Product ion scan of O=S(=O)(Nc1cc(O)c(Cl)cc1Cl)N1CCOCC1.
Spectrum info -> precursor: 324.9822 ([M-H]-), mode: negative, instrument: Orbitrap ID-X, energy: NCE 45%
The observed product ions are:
103.0058; 43 / 138.9824; 144 / 174.9590; 999 / 175.9667; 41 C6H4Cl2NO- / 183.0115; 64 / 238.9210; 38 C6H3Cl2NO3S- / 324.9817; 70 C10H11Cl2N2O4S-
